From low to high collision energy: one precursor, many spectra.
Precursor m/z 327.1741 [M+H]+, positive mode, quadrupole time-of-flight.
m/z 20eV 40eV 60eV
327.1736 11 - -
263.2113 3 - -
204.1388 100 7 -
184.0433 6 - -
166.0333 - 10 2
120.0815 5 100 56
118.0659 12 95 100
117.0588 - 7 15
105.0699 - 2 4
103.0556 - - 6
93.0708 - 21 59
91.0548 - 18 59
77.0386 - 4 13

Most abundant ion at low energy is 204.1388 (C13H18NO+); at high energy it is 118.0659 (C8H8N+).
Question: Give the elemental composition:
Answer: C16H26N2O3S
Question: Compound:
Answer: 2,2-dimethyl-N-[(2-{[(propan-2-yl)sulfamoyl]methyl}phenyl)methyl]propanamide
Question: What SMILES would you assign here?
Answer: c1(CNC(=O)C(C)(C)C)ccccc1CS(=O)(=O)NC(C)C
